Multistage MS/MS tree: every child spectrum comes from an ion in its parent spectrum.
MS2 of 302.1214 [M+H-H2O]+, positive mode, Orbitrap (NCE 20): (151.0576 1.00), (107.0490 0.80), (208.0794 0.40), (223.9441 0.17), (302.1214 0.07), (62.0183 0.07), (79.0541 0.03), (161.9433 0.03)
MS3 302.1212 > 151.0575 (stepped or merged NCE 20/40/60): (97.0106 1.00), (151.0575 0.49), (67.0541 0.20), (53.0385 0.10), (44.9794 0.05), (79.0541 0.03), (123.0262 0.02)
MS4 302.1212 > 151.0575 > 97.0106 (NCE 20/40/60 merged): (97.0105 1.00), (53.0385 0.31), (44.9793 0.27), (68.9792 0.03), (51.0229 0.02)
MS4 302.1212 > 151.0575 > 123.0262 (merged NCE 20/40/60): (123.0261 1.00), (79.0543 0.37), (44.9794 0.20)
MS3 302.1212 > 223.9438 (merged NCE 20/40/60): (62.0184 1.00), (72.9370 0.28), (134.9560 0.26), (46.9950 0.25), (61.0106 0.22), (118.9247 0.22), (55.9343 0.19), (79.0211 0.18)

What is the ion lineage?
C17H20NO2S+ -(C8H9NO2)-> C9H11S+ -(C4H6)-> C5H5S+
C17H20NO2S+ -(C8H9NO2)-> C9H11S+ -(C2H4)-> C7H7S+
Determine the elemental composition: C17H21NO3S
Enter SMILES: O=C(NCCC(O)c1ccco1)C1(c2cccs2)CCCC1
